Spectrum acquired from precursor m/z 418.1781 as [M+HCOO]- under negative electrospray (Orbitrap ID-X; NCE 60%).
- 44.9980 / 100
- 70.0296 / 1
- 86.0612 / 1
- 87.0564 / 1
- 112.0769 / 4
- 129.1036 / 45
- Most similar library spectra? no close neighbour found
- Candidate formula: C20H24FN3O3
- Which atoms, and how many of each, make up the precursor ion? C21H25FN3O5-
- Product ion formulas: 129.1036 C6H13N2O-, 112.0769 C6H10NO-
- Unsaturation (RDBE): 10
- What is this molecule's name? 2-[({[3-(2-fluorophenoxy)phenyl]methyl}carbamoyl)amino]-N-propylpropanamide
- Compound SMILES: CCCNC(=O)C(C)NC(=O)NCc1cccc(Oc2ccccc2F)c1
